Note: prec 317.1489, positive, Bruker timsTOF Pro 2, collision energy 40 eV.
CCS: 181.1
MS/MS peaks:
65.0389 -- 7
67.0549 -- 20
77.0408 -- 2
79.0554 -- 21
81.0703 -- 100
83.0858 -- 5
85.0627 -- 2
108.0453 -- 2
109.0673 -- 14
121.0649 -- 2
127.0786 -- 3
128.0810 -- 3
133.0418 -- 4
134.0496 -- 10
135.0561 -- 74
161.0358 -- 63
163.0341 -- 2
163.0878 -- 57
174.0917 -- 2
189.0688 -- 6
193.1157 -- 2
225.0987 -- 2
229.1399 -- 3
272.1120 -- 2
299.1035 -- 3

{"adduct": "[M+H]+", "formula": "C17H20N2O4", "smiles": "CCOc1ccc(C#N)cc1NC(=O)CC1(C(=O)O)CCCC1", "name": "1-{[(5-cyano-2-ethoxyphenyl)carbamoyl]methyl}cyclopentane-1-carboxylic acid"}
